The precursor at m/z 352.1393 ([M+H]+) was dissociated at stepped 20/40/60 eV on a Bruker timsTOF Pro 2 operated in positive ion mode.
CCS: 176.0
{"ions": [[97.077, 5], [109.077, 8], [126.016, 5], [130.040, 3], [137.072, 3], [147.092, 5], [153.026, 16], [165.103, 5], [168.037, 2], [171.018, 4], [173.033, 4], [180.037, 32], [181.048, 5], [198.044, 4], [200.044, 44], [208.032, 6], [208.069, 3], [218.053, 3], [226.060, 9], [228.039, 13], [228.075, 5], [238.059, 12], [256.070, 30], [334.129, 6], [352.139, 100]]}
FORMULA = C16H16F3N5O
RDBE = 10
SMILES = Cc1nn(C)cc1C1OCCC1Nc1nc(C(F)(F)F)ccc1C#N
